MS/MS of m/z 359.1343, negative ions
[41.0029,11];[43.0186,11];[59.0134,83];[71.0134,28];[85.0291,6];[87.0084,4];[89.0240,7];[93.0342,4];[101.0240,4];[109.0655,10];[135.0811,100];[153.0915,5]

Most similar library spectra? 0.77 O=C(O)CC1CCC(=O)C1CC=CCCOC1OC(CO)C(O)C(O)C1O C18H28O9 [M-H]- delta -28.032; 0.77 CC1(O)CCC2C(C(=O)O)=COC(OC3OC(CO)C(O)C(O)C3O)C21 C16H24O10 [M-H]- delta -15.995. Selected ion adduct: [M-H]-. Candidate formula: C16H24O9. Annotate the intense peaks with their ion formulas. 135.0811 C9H11O-, 71.0134 C3H3O2-, 59.0134 C2H3O2-, 43.0186 C2H3O-, 41.0029 C2HO-. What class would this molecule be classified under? Prenol lipids / Terpene glycosides. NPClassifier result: Terpenoids; Monoterpenoids; Iridoids monoterpenoids. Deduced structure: C1(O)C(CO)OC(OC2OC=C(C(=O)O)C3CCC(C)C23)C(O)C1O. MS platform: Orbitrap ID-X. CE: NCE 60%.
